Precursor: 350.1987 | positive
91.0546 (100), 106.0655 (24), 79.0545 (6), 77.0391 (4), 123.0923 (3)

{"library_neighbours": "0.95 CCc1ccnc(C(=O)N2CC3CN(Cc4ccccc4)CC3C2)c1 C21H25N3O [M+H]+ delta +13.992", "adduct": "[M+H]+", "candidate_formulas": "C20H23N5O (+3.3 ppm), C16H28FNO6 (+3.9 ppm), C16H29ClFN3O2 (-5.2 ppm); 27 CHNOPSFCl formulas within 10 ppm", "formula": "C20H23N5O", "fragments": "106.0655 C7H8N+; 91.0546 C7H7+; 79.0545 C6H7+; 77.0391 C6H5+", "groups": "urea; benzene ring; pyridine; pyrazole", "smiles": "Cc1cccc(CNC(=O)NC(C)c2cnn(Cc3ccccc3)c2)n1", "instrument": "Bruker timsTOF Pro 2", "collision_energy": "60 eV", "ccs": "184.2"}
